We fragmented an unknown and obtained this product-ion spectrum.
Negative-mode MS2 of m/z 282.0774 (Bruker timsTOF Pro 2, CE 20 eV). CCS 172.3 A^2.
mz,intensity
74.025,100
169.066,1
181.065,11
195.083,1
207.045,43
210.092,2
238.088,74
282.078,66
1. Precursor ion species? [M-H]-
2. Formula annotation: C16H13NO4
3. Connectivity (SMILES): O=C(O)CNC(=O)Cc1cc2c(ccc3ccccc32)o1
